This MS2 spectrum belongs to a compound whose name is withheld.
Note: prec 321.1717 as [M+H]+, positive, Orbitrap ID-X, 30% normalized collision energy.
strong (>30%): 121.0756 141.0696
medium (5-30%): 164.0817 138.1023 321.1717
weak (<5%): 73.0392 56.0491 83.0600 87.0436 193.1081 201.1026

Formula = C19H20N4O
Smiles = O=C(NCc1cccc2ccccc12)NC1CCn2nccc2C1
